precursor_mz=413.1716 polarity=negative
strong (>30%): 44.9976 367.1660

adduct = [M+HCOO]-
neutral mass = 368.1736
candidate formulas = C21H24N2O4 (-0.6 ppm), C18H28ClF3O2 (+1.1 ppm), C17H28F3O3P (+1.6 ppm), C16H25ClN6O2 (+1.8 ppm), C22H20N6 (-4.2 ppm); 34 CHNOPSFCl formulas within 5 ppm
formula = C21H24N2O4
fragments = 367.1660 C21H23N2O4-
neutral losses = CH2O2 (formic acid from the adduct) to 367.1660
groups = amide, alcohol, methoxy, benzene ring, pyrrolidine
name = rac-2-[(3R,4S)-4-hydroxy-1-{4-methoxy-2'-methyl-[1,1'-biphenyl]-2-carbonyl}pyrrolidin-3-yl]acetamide
smiles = COc1ccc(-c2ccccc2C)c(C(=O)N2CC(O)C(CC(N)=O)C2)c1
instrument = Orbitrap ID-X
collision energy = NCE 15
